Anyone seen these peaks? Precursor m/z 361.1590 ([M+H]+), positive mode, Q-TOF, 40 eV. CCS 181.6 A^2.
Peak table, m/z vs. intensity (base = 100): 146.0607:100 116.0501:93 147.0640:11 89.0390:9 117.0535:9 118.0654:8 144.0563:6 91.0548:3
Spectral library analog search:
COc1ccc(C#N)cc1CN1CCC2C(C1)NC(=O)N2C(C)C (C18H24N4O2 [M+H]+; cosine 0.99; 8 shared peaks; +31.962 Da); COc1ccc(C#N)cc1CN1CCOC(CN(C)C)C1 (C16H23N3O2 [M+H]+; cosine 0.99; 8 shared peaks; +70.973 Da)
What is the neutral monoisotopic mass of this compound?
360.1508
Empirical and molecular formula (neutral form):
C19H24N2O3S
Motif-indicating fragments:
91.0548 = benzyl/tropylium
Q: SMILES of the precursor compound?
COc1cc(C#N)ccc1CN1C2CC3CCC2(CS1(=O)=O)C3(C)C
